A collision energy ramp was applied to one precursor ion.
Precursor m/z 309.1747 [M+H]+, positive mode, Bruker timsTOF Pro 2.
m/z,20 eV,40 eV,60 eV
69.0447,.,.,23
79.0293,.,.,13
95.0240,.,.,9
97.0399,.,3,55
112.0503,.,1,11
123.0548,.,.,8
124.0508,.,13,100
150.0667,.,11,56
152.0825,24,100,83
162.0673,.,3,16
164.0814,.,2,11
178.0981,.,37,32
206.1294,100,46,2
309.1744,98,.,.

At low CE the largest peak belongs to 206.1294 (C11H16N3O+); by high CE, 124.0508 (C5H6N3O+) is largest.
FRAGMENTS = 206.1294 C11H16N3O+, 178.0981 C9H12N3O+, 164.0814 C8H10N3O+, 162.0673 C8H8N3O+, 152.0825 C7H10N3O+, 150.0667 C7H8N3O+, 124.0508 C5H6N3O+, 97.0399 C4H5N2O+
FORMULA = C15H24N4OS
SMILES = CCn1ccnc(N2CCC(NC3CCSC3)CC2)c1=O
